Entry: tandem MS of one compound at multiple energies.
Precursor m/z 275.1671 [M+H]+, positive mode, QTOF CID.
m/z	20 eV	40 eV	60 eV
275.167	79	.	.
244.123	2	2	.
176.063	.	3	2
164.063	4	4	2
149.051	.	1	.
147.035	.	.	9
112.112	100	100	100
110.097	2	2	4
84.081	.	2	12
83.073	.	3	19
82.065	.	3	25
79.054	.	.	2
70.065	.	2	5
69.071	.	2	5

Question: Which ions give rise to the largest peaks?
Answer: 112.112 C7H14N+, 84.081 C5H10N+, 83.073 C5H9N+, 82.065 C5H8N+
Question: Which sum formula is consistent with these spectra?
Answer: C15H19FN4
Question: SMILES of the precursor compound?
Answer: CN1CCC(CNc2ncnc3cccc(F)c23)CC1
